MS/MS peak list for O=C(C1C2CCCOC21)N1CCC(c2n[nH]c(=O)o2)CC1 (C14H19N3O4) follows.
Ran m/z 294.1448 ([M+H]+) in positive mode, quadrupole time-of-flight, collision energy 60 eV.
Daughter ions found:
77.0390 , 100 [C6H5+]; 79.0548 , 76 [C6H7+]; 80.0496 , 44 [C5H6N+]; 82.0653 , 35 [C5H8N+]; 83.0132 , 25 [C4H3O2+]; 94.0653 , 66 [C6H8N+]; 95.0735 , 30 [C6H9N+]; 97.0648 , 26 [C6H9O+]; 108.0810 , 46 [C7H10N+]; 120.0812 , 37 [C8H10N+]; 134.0973 , 24 [C9H12N+]; 190.1103 , 32
